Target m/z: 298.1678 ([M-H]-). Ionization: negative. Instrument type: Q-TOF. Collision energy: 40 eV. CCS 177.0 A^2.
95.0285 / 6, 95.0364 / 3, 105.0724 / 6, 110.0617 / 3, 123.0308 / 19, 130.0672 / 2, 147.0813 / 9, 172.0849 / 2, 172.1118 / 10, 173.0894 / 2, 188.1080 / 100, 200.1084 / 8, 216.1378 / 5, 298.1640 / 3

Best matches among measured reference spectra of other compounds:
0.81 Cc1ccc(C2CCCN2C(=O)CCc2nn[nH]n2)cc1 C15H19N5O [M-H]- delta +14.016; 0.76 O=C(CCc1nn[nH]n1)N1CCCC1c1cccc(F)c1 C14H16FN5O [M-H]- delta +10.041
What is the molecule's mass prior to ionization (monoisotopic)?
299.1746
So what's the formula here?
C16H21N5O
Major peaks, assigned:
200.1084 C13H14NO-; 188.1080 C12H14NO-; 172.1118 C12H14N-; 123.0308 C4H3N4O-; 105.0724 C8H9-
Suggested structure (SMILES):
c1cc(C)c(C)cc1C1CCCN1C(=O)CCc1nn[nH]n1
